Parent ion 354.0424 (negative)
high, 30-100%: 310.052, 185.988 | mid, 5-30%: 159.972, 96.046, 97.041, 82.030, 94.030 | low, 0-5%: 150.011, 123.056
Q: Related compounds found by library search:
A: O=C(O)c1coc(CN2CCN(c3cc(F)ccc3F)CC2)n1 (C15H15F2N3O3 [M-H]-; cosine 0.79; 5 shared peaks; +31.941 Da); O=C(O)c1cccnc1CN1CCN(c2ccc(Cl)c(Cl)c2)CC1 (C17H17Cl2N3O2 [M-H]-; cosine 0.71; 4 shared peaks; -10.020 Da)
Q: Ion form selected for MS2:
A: [M-H]-
Q: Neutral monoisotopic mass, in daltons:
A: 355.0490
Q: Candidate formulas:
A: C15H15Cl2N3O3 (+1.8 ppm), C19H11F2NO2S (+5.1 ppm), C11H10F5N5OS (-8.3 ppm); 128 CHNOPSFCl formulas within 10 ppm
Q: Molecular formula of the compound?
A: C15H15Cl2N3O3
Q: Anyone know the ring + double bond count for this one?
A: 9
Q: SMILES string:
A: O=C(O)c1coc(CN2CCN(c3ccc(Cl)cc3Cl)CC2)n1
Q: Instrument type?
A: Bruker timsTOF Pro 2
Q: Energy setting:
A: 40 eV
Q: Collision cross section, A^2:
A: 180.8
